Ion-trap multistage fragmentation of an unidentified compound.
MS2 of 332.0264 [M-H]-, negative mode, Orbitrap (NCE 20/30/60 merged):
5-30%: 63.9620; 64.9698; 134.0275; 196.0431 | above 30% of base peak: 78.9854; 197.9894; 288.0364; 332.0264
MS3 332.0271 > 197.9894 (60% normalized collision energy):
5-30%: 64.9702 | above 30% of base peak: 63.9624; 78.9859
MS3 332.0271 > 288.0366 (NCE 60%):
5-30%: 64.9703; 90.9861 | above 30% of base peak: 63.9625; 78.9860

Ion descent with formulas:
C12H14NO6S2- -(C8H6O2)-> C4H8NO4S2-
C12H14NO6S2- -(CO2)-> C11H14NO4S2-
Give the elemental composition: C12H15NO6S2. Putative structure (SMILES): Cc1cc(C(=O)O)ccc1S(=O)(=O)N1CCS(=O)(=O)CC1.
